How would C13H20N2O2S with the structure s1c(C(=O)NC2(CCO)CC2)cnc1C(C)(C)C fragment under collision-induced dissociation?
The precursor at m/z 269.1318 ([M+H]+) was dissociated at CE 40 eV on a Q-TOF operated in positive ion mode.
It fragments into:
Less abundant (5-30%): [83.9908 [C3H2NS+], 112.0225, 126.0379 [C6H8NS+], 168.0491 [C8H10NOS+], 236.0987 [C12H16N2OS+], 251.1225 [C13H19N2OS+], 269.1326 [C13H21N2O2S+]]
Abundant (above 30% of base peak): [86.0064 [C3H4NS+], 127.0458 [C6H9NS+], 140.0537 [C7H10NS+], 142.0693 [C7H12NS+]]
